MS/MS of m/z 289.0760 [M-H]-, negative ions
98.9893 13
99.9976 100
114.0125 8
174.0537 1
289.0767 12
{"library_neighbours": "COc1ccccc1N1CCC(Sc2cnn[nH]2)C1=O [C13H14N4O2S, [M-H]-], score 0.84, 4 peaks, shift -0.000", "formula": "C13H14N4O2S", "fragments": "114.0125 C3H4N3S-; 99.9976 C2H2N3S-; 98.9893 C4H3OS-", "name": "1-(2-methoxyphenyl)-3-(4H-1,2,4-triazol-3-ylsulfanyl)pyrrolidin-2-one", "smiles": "COc1ccccc1N1CCC(Sc2nnc[nH]2)C1=O", "instrument": "Bruker timsTOF Pro 2", "collision_energy": "20 eV", "ccs": "164.7"}
